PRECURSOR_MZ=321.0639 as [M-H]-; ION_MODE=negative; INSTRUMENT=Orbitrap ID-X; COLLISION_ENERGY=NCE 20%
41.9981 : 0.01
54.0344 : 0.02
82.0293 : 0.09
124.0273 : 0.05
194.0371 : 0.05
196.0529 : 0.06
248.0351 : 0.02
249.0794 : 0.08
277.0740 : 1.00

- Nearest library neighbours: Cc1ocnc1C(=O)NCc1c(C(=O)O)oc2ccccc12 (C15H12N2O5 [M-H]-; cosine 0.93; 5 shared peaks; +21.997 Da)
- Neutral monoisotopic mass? 322.0720
- Anyone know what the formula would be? C15H15ClN2O4
- In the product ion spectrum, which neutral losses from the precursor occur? CO2 (carbon dioxide) to 277.0740
- Best-matching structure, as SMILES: c1cc(Cl)ccc1C(CC)(NC(=O)c1ncoc1C)C(=O)O
